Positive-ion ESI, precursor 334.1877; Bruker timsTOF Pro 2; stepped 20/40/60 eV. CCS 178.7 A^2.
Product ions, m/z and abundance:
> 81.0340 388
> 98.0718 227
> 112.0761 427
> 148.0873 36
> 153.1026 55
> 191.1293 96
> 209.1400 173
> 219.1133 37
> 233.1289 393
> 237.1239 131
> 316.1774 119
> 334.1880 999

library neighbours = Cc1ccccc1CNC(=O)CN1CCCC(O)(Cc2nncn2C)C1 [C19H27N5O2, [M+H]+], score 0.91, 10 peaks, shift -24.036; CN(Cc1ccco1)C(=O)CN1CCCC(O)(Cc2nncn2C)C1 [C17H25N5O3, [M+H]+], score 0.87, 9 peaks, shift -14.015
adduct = [M+H]+
candidate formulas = C16H23N5O3 (+1.0 ppm), C12H27F3N3O2P (+3.4 ppm), C14H20FN9 (-6.4 ppm), C13H27N5O3S (-9.1 ppm); 22 CHNOPSFCl formulas within 10 ppm
formula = C16H23N5O3
smiles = N1(CC(=O)NCc2ccco2)CCCC(O)(Cc2nncn2C)C1
